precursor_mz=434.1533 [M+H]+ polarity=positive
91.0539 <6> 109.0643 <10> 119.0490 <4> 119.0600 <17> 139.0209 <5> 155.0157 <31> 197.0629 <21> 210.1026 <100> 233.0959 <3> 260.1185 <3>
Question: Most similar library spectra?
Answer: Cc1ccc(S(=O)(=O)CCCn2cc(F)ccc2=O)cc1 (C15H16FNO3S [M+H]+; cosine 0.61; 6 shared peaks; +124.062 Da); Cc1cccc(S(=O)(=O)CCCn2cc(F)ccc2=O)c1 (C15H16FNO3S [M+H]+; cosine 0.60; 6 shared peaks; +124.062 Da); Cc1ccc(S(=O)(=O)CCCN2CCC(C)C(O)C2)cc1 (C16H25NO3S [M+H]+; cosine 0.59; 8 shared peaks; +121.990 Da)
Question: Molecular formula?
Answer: C24H23N3O3S
Question: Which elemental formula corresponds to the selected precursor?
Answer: C24H24N3O3S+
Question: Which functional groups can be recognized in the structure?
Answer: amide; sulfone; benzene ring; imidazole
Question: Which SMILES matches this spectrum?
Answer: Cc1ccc(S(=O)(=O)CCCC(=O)Nc2ccccc2-c2nc3ccccc3[nH]2)cc1
Question: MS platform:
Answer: Orbitrap ID-X
Question: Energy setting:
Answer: 60% (normalized)
